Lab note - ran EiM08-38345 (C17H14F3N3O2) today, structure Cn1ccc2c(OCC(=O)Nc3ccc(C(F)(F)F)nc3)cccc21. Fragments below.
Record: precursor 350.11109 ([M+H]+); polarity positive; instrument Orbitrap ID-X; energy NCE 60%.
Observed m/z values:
147.06748	999	C9H9NO+
203.04256	850	C8H6F3N2O+
132.08043	636	C9H10N+
118.06475	515	C8H8N+
146.05970	484	C9H8NO+
162.03961	279	C6H5F3N2+
160.07537	268	C10H10NO+
117.05693	240	C8H7N+
148.07534	225	C9H10NO+
183.03630	219	C8H5F2N2O+
143.04115	124	C6H5F2N2+
158.07094	119
